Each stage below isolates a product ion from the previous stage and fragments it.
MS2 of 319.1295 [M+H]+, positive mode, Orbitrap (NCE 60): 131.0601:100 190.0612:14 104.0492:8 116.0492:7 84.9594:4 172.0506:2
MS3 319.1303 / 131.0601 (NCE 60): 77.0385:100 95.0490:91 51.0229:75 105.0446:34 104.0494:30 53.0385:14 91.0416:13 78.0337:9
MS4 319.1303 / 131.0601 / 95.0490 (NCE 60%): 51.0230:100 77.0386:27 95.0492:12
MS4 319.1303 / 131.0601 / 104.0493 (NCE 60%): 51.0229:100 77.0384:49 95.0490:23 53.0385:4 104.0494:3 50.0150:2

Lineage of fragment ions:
C17H15N6O+, minus C9H8N4O gives C8H7N2+, minus CHN gives C7H6N+
Formula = C17H14N6O
Smiles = C(NC(=O)c1cc(-c2ccncc2)n[nH]1)c1nc2ccccc2[nH]1
